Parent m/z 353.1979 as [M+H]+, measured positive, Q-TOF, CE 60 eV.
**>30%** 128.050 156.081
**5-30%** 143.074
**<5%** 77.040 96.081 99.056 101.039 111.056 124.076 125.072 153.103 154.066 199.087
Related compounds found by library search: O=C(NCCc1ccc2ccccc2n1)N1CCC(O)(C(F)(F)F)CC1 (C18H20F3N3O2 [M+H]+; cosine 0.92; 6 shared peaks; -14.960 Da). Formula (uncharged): C20H24N4O2. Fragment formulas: 199.087 C12H11N2O+; 156.081 C11H10N+; 143.074 C10H9N+; 128.050 C9H6N+. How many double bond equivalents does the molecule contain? 11. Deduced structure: C1(=O)C2CCCN(C(=O)NCCc3ccc4ccccc4n3)C2CN1C.
